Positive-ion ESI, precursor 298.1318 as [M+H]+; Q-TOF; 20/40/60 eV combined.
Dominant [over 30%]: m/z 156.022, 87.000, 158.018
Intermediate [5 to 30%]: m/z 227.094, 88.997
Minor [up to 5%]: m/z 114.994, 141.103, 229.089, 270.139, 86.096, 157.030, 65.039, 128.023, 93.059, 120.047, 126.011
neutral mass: 297.1244
fragments: 227.094 C11H16ClN2O+; 156.022 C7H7ClNO+; 141.103 C7H13N2O+
formula: C14H20ClN3O2
rdbe: 6
groups: lactam, methoxy, tertiary amine, pyridine, aryl chloride
name: (3S)-4-[(5-chloro-6-methoxypyridin-3-yl)methyl]-3-ethyl-1,4-diazepan-2-one
smiles: CCC1C(=O)NCCCN1Cc1cnc(OC)c(Cl)c1
